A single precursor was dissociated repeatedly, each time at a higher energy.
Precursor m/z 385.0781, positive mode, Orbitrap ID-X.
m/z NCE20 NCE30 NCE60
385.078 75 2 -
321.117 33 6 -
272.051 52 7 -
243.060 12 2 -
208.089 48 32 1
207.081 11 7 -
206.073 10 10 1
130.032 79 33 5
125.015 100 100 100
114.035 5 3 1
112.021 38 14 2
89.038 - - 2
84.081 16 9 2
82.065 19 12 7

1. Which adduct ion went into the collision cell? [M+H]+
2. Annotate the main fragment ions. 272.051 C12H15ClNO2S+, 243.060 C10H12FN2O2S+, 130.032 C5H8NOS+, 125.015 C7H6Cl+, 112.021 C5H6NS+, 84.081 C5H10N+, 82.065 C5H8N+
3. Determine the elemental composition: C17H18ClFN2O3S
4. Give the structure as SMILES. O=S(=O)(Cc1cccc(Cl)c1)N1CCC(COc2ccc(F)cn2)C1
5. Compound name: 2-({1-[(3-chlorophenyl)methanesulfonyl]pyrrolidin-3-yl}methoxy)-5-fluoropyridine
